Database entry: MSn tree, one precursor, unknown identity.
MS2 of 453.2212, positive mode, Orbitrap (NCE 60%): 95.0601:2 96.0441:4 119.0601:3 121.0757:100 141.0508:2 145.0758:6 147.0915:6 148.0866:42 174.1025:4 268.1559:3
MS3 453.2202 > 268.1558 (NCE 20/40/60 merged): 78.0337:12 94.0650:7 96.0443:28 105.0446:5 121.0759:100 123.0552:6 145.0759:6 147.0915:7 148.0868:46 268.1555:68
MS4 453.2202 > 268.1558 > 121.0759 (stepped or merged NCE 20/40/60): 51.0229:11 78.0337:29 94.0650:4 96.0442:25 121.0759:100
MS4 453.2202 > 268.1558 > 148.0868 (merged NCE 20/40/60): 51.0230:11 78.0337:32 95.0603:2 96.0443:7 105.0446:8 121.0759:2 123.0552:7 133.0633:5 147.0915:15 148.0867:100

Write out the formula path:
C24H27F2N6O+ -(C9H9F2NO)-> C15H18N5+ -(C8H9N3)-> C7H9N2+
C24H27F2N6O+ -(C9H9F2NO)-> C15H18N5+ -(C7H8N2)-> C8H10N3+
ADDUCT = [M+H]+
FORMULA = C24H26F2N6O
SMILES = CC(NC(=O)CCc1ccc(F)c(F)c1)c1cncc(N2CCN(c3ccccn3)CC2)n1
